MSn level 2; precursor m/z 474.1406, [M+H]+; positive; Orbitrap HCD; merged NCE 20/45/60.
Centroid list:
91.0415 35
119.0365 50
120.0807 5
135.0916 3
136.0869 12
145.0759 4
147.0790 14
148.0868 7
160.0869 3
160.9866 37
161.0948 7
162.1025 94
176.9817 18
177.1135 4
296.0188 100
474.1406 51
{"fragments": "296.0188 C13H8F2NO3S+, 176.9817 C6H3F2O2S+, 162.1025 C9H12N3+, 161.0948 C9H11N3+, 160.9866 C6H3F2OS+, 148.0868 C8H10N3+, 147.0790 C8H9N3+, 136.0869 C7H10N3+", "formula": "C22H21F2N5O3S", "rdbe": "14", "smiles": "Nc1nccc(C2CCCN(C(=O)c3cccc(NS(=O)(=O)c4ccc(F)c(F)c4)c3)C2)n1"}
